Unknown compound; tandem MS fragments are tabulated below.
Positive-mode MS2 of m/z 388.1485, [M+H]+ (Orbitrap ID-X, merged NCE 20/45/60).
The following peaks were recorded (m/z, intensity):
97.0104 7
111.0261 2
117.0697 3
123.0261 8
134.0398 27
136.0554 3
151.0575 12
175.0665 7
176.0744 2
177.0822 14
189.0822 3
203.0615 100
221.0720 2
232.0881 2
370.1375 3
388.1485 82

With [M+H]+ as the ion type, we get M = 388.1485 - 1.0073 = 387.1412.
Of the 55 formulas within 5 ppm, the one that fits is C20H22FN3O2S (-1.2 ppm, RDBE 11).
Here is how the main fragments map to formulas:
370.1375 C20H21FN3OS+, loss of water (H2O)
203.0615 C11H8FN2O+, loss of C9H15NOS
177.0822 C10H10FN2+, loss of C10H13NO2S
175.0665 C10H8FN2+, loss of C10H15NO2S
151.0575 C9H11S+, loss of C11H12FN3O2
123.0261 C7H7S+, loss of C13H16FN3O2
97.0104 C5H5S+, loss of C15H18FN3O2
Give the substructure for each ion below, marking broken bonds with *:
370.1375 *CCC(CCNC(=O)c1cc(-c2ccc(F)cc2)nn1C)c1cccs1
203.0615 *C(=O)c1cc(-c2ccc(F)cc2)nn1C
177.0822 *c1cc(-c2ccc(F)cc2)nn1C
175.0665 *c1cc(-c2ccc(F)cc2)nn1C
Answer: C20H22FN3O2S, Cn1nc(-c2ccc(F)cc2)cc1C(=O)NCCC(CCO)c1cccs1
